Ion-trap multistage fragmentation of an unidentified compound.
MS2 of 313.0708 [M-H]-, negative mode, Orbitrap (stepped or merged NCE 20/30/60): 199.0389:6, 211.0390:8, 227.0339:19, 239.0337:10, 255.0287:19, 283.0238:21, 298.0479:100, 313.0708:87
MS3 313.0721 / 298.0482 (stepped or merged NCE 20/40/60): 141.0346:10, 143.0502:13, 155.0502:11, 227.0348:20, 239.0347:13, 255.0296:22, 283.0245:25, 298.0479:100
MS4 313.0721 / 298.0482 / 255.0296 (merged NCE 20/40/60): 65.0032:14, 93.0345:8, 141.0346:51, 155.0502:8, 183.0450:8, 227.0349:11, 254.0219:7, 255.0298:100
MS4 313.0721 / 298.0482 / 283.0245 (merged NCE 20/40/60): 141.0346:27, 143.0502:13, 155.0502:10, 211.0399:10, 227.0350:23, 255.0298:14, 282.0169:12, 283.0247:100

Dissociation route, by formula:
C17H13O6-, minus CH3 gives C16H10O6-, minus C2H3O gives C14H7O5-
C17H13O6-, minus CH3 gives C16H10O6-, minus CH3 gives C15H7O6-
State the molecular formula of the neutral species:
C17H14O6
Class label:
Phenylpropanoids and polyketides > Isoflavonoids
Natural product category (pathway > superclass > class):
Shikimates and Phenylpropanoids / Isoflavonoids / Isoflavones
Structure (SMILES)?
COc1ccc(-c2coc3cc(O)c(OC)c(O)c3c2=O)cc1
Title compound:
Irisolidone
Producer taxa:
Pueraria montana, Iris tingitana, Wisteria brachybotrys, among others
